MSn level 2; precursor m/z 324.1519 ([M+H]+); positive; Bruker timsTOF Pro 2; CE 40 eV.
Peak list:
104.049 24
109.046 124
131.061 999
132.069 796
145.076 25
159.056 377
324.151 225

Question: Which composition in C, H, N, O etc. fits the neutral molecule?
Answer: C19H18FN3O
Question: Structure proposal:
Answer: O=C(Cc1c[nH]c2ncccc12)N(Cc1cccc(F)c1)C1CC1
